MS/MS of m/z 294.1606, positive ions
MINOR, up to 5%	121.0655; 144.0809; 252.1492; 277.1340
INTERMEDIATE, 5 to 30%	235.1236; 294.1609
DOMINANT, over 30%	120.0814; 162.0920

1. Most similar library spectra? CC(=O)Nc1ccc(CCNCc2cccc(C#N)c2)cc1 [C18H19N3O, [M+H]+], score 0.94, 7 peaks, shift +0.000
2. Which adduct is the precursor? [M+H]+
3. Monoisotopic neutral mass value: 293.1528
4. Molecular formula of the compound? C18H19N3O
5. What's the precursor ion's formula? C18H20N3O+
6. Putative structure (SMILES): CC(=O)Nc1ccc(CCNCc2ccc(C#N)cc2)cc1
7. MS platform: Bruker timsTOF Pro 2
8. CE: 20 eV
9. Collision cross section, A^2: 173.2
